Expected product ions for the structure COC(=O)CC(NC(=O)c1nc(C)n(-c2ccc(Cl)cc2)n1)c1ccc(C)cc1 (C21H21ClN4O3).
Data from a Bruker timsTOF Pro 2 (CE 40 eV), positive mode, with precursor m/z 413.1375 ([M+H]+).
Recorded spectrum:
**> 30 %** 135.081 [C9H11O+]; 220.028 [C10H7ClN3O+]
**5–30 %** 237.055
**≤ 5 %** 145.066 [C10H9O+]; 238.048
